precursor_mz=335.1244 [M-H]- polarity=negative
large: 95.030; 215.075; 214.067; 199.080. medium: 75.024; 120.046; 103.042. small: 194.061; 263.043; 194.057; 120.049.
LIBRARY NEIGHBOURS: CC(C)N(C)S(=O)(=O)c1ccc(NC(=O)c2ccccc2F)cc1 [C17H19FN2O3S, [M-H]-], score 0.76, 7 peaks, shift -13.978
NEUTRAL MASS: 336.1308
FORMULA: C17H21FN2O2S
SMILES: CCN(CC)S(=O)(=O)c1ccc(NCc2ccccc2F)cc1
INSTRUMENT: Bruker timsTOF Pro 2
COLLISION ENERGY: 40 eV
CCS: 181.8
